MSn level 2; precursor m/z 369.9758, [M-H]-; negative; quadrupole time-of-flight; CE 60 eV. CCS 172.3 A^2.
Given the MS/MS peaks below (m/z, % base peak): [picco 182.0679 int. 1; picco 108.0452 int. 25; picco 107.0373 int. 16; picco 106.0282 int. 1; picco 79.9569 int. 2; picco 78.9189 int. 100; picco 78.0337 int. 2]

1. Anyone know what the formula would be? C14H14BrNO4S
2. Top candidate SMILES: COc1cc(C)c(Br)cc1S(=O)(=O)Nc1cccc(O)c1
